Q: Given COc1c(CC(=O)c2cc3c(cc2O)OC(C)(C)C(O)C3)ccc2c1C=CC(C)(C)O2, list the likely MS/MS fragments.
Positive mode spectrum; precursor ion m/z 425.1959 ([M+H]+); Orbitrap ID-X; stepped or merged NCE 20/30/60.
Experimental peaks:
Large [>30%]: 203.107 [C13H15O2+]
Medium [5-30%]: 171.081 [C12H11O+] 173.096 [C12H13O+] 177.091 [C11H13O2+] 425.197 [C25H29O6+]
Small [<5%]: 135.044 [C8H7O2+] 145.101 [C11H13+] 155.085 [C12H11+] 158.073 [C11H10O+] 161.060 [C10H9O2+] 185.096 [C13H13O+] 231.102 [C14H15O3+]
